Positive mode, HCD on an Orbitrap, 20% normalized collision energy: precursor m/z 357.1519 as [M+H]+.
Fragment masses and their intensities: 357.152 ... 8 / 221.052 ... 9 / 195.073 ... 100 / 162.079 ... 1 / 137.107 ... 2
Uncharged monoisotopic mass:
356.1449
Formula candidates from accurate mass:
C19H18F2N4O (-0.7 ppm), C15H25N4O2PS (+2.9 ppm), C12H15F3N10 (+3.6 ppm), C16H19F3N4O2 (-3.9 ppm); 37 CHNOPSFCl formulas within 5 ppm
Empirical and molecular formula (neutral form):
C19H18F2N4O
Output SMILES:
Cc1cc(NC(=O)Nc2ccc(N(C)C)cc2)c2cc(F)cc(F)c2n1
